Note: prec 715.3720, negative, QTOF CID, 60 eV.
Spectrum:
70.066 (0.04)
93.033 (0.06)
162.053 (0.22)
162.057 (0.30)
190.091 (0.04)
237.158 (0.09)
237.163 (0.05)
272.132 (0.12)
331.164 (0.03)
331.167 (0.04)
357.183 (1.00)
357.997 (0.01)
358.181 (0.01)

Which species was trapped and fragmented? [2M-H]-. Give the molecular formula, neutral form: C20H26N2O4. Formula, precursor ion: C40H51N4O8-. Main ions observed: 357.183 C20H25N2O4-; 331.167 C18H23N2O4-; 162.057 C9H8NO2-; 93.033 C6H5O-; 70.066 C4H8N-. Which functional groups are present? amide, phenol, benzene ring. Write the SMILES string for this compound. O=C(c1ccccc1O)N1CCN(C(=O)C2CC2)C2(CCOCC2)CC1.
